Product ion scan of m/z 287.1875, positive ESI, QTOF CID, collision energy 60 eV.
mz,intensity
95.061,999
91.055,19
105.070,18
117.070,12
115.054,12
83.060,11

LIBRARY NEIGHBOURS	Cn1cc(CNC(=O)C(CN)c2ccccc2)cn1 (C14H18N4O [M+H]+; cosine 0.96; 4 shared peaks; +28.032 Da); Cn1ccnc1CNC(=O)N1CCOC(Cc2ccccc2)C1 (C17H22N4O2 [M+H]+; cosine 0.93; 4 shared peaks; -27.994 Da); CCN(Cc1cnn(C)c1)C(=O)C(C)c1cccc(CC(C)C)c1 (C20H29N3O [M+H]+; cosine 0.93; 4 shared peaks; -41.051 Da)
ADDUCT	[M+H]+
FORMULA	C16H22N4O
FRAGMENTS	95.061 C5H7N2+
SMILES	c1c(C)cc(C)cc1CCNC(=O)NCc1nccn1C
